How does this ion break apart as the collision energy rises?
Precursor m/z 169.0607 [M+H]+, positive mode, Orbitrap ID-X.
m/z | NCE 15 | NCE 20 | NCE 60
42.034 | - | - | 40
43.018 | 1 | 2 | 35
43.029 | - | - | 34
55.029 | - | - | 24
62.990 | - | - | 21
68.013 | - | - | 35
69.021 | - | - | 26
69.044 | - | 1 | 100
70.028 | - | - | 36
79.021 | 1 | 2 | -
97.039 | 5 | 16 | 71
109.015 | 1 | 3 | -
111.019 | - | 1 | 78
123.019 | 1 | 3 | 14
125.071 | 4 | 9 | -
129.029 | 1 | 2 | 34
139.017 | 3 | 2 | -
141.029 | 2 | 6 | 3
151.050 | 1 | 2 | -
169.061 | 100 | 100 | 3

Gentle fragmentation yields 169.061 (C7H9N2O3+) as the main ion, while stronger fragmentation makes 69.044 (C3H5N2+) the main ion.
1. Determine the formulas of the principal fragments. 129.029 C4H5N2O3+; 123.019 C5H3N2O2+; 111.019 C4H3N2O2+; 97.039 C4H5N2O+; 69.044 C3H5N2+; 55.029 C2H3N2+; 43.018 C2H3O+
2. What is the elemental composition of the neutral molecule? C7H8N2O3
3. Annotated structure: O=C(O)c1cnn2c1OCCC2
4. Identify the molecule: 6,7-DIHYDRO-5H-PYRAZOLO[5,1-B][1,3]OXAZINE-3-CARBOXYLIC ACID
